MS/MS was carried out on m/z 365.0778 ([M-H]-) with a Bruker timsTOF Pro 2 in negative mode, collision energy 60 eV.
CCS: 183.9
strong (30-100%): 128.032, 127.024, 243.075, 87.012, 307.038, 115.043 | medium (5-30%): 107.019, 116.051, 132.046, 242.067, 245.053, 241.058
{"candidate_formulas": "C17H16F2N2O3S (+0.3 ppm), C10H22ClF2N4O2PS (-1.9 ppm), C13H23N2O4PS2 (+3.8 ppm), C9H12F6N6O3 (-6.6 ppm), C19H15ClN4O2 (-9.0 ppm); 151 CHNOPSFCl formulas within 10 ppm", "formula": "C17H16F2N2O3S", "fragments": "307.038 C14H9F2N2O2S-; 128.032 C6H4F2N-; 115.043 C8H5N-", "name": "1-acetyl-N-(3,4-difluorophenyl)-2-methyl-2,3-dihydro-1H-indole-5-sulfonamide", "smiles": "CC(=O)N1c2ccc(S(=O)(=O)Nc3ccc(F)c(F)c3)cc2CC1C"}
